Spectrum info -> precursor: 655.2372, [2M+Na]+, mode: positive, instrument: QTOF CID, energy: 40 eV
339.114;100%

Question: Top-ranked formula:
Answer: C17H20N2O2S
Question: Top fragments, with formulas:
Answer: 339.114 C17H20N2NaO2S+
